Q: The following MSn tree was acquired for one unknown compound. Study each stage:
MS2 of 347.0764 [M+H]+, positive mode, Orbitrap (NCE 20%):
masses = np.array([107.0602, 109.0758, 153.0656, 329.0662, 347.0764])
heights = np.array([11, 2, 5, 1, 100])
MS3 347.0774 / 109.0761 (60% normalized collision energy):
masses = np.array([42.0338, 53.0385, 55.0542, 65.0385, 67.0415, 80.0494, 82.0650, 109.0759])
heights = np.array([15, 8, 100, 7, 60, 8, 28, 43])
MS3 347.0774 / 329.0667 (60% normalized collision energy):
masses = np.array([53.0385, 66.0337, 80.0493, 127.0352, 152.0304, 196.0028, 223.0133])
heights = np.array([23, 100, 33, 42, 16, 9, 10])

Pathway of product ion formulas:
C16H13F2N4OS+, minus C10H4F2N2OS gives C6H9N2+
C16H13F2N4OS+, minus H2O gives C16H11F2N4S+
- Provide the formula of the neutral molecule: C16H12F2N4OS
- Which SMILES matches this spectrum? Cc1ncnc(C(=O)Nc2nc(-c3ccc(F)cc3F)cs2)c1C
